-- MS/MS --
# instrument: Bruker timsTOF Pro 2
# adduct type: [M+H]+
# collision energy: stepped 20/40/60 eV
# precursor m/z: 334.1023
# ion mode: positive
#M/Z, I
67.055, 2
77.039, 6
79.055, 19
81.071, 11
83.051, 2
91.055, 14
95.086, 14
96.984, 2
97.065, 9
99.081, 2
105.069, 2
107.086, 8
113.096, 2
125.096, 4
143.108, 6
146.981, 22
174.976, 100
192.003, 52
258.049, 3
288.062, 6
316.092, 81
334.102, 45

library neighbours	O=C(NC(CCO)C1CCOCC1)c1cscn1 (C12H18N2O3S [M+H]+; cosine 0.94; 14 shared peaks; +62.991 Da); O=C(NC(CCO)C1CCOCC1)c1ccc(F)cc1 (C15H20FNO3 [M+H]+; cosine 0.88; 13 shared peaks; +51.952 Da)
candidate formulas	C15H18ClF2NO3 (+2.1 ppm), C16H11N7O2 (-7.2 ppm), C18H14F3NO2 (-7.9 ppm), C12H17F5NO2P (+10.0 ppm); 71 CHNOPSFCl formulas within 10 ppm
formula	C15H18ClF2NO3
neutral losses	H2O (water) to 316.092
groups	amide; alcohol; benzene ring; aryl fluoride; aryl chloride
smiles	O=C(NC(CCO)C1CCOCC1)c1cc(F)c(Cl)cc1F
